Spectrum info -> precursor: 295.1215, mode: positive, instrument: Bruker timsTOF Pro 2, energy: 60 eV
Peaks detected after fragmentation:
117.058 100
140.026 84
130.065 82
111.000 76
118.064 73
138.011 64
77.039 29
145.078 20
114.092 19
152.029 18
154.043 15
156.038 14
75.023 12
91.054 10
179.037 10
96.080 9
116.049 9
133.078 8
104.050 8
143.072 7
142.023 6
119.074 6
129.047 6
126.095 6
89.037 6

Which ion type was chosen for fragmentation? [M+H]+
Formula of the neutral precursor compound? C15H19ClN2O2
Name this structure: 1-(2-chlorophenyl)-4-{[(3-methyloxetan-3-yl)methyl]amino}pyrrolidin-2-one
SMILES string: CC1(CNC2CC(=O)N(c3ccccc3Cl)C2)COC1
